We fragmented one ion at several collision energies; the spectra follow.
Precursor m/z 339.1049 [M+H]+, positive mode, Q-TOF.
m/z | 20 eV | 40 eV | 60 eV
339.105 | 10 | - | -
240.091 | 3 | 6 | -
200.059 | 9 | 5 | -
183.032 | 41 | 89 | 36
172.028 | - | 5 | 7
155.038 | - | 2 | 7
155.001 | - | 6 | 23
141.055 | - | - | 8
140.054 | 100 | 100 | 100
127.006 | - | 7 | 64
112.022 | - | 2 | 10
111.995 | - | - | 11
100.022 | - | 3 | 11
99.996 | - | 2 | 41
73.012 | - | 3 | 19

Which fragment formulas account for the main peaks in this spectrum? 183.032 C8H8ClN2O+, 155.001 C6H4ClN2O+, 140.054 C7H10NS+, 127.006 C5H4ClN2+, 111.995 C5H3ClN+, 100.022 C4H6NS+. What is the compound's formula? C15H19ClN4OS. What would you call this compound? 5-chloro-6-(ethylamino)-N-[2-(4-methyl-1,3-thiazol-2-yl)propan-2-yl]pyridine-3-carboxamide. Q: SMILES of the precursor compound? CCNc1ncc(C(=O)NC(C)(C)c2nc(C)cs2)cc1Cl.
